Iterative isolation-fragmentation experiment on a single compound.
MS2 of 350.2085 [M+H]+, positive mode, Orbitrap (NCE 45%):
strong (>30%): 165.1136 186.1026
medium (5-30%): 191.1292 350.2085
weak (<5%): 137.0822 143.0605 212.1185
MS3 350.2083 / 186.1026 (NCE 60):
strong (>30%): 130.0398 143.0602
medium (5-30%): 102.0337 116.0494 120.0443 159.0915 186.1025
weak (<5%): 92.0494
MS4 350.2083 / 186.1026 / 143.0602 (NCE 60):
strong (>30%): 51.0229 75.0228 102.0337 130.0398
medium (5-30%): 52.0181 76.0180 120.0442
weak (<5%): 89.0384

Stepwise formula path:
C19H24N7+, minus C8H12N4 gives C11H12N3+, minus C2H5N gives C9H7N2+
Question: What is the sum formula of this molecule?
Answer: C19H23N7
Question: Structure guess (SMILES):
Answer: CCNc1ccnc(N2CCN(c3nc4ccccc4nc3C)CC2)n1
